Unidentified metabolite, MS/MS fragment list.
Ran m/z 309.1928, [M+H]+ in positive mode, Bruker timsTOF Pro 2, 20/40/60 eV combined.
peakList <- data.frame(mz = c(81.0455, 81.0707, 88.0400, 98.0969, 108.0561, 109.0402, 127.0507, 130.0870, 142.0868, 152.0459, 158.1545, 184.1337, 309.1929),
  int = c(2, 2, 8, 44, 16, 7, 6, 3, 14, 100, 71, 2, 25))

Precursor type [M+H]+; M(neutral) = 309.1928 - 1.0073 = 308.1855 Da.
Within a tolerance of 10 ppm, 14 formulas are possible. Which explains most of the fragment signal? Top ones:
C15H24N4O3 +2.2 ppm, 100%
C13H29N2O4P -3.1 ppm, 95%
C10H25ClN8O +5.0 ppm, 91%
In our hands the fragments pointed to C15H24N4O3: +2.2 ppm, RDBE 6.
MS2 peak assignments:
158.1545 C9H20NO+, loss of C6H5N3O2
152.0459 C6H6N3O2+, loss of C9H19NO
142.0868 C7H12NO2+, loss of C8H13N3O
109.0402 C5H5N2O+, loss of C10H20N2O2
108.0561 C5H6N3+, loss of C10H19NO3
98.0969 C6H12N+, loss of C9H13N3O3
Which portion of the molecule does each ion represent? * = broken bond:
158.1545 *N1CCCC(OCCC)CC1
152.0459 *C(=O)Nc1ccnc(OC)n1
142.0868 *OC1CCCN(C(*)=O)CC1
109.0402 *c1ccnc(OC)n1
Answer: N-(2-methoxypyrimidin-4-yl)-4-propoxyazepane-1-carboxamide; C15H24N4O3; CCCOC1CCCN(C(=O)Nc2ccnc(OC)n2)CC1
The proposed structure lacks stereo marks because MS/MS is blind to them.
